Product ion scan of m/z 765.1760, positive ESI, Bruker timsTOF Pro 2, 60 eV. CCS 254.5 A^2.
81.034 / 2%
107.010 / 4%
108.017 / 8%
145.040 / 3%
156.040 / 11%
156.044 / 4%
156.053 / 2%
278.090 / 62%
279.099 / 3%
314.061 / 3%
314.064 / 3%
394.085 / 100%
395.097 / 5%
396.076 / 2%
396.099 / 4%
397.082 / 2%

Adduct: [2M+Na]+
Formula: C18H17N3O4S
Fragments: 278.090 C14H13N3NaO2+; 107.010 C4H4NaO2+
Rdbe: 12
Groups: lactone; methoxy; thioether; benzene ring; furan
Smiles: COc1cccc(-c2nnc(SC3CCOC3=O)n2Cc2ccco2)c1
